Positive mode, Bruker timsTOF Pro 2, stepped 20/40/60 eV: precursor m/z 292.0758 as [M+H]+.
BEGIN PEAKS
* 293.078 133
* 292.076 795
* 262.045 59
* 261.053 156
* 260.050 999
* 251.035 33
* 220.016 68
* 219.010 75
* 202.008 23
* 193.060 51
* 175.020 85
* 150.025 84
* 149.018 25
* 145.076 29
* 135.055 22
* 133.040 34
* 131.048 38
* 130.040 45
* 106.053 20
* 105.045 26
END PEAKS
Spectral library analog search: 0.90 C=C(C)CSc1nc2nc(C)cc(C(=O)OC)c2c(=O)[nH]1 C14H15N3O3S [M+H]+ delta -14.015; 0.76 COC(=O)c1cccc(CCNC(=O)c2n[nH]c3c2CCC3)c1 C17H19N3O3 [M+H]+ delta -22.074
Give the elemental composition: C13H13N3O3S
Formula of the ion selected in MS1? C13H14N3O3S+
Structural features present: ester; methoxy; thioether; pyridine; pyrimidine
Give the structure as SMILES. C=CCSc1nc2nc(C)cc(C(=O)OC)c2c(=O)[nH]1
